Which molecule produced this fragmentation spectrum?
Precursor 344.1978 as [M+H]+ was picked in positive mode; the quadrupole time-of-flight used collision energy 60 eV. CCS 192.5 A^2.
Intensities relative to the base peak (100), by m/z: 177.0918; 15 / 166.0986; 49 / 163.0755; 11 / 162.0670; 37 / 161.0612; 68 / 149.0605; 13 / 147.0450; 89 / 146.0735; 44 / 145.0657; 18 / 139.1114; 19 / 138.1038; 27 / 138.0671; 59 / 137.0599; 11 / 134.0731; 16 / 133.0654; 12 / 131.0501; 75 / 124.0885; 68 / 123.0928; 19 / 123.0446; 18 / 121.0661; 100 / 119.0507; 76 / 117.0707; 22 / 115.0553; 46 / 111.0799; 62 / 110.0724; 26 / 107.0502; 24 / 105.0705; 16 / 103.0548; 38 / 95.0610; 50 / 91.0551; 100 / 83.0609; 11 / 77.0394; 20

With [M+H]+ as the ion type, we get M = 344.1978 - 1.0073 = 343.1905.
Got 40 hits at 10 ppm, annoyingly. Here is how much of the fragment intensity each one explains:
C12H25N9OS +0.7 ppm, 99%
C19H25N3O3 +2.7 ppm, 100%
C13H26N7O2P +5.7 ppm, 100%
C12H22FN9O2 +7.2 ppm, 100%
Equal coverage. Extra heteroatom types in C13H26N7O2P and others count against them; C19H25N3O3 stands (+2.7 ppm, RDBE 9).
Observed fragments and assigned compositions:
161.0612 C10H9O2+, loss of C9H17N3O
147.0450 C9H7O2+, loss of C10H19N3O
138.0671 C6H8N3O+, loss of C13H18O2
131.0501 C9H7O+, loss of C10H19N3O2
124.0885 C6H10N3+, loss of C13H16O3
121.0661 C8H9O+, loss of C11H17N3O2
119.0507 C8H7O+, loss of C11H19N3O2
111.0799 C7H11O+, loss of C12H15N3O2
91.0551 C7H7+, loss of C12H19N3O3; benzyl/tropylium
On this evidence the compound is 2-(2,5-dimethoxyphenyl)-N-(1-ethyl-3,5-dimethyl-1H-pyrazol-4-yl)cyclopropane-1-carboxamide (C19H25N3O3), SMILES c1c(OC)ccc(OC)c1C1CC1C(=O)Nc1c(C)nn(CC)c1C.
